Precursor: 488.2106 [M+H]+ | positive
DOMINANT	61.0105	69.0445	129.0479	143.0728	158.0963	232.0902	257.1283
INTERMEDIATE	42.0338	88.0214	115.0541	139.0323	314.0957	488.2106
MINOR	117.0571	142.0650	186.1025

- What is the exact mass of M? 487.2042
- Formula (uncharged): C27H29N5O2S
- SMILES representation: Cc1ccc2[nH]cc(CCNC(=O)CCC(=O)N3CCSc4c3c(C)nn4-c3ccccc3)c2c1
- MS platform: Orbitrap ID-X, MSn scans merged into one pseudo-MS2
- CE: NCE 15/20/40/60 merged
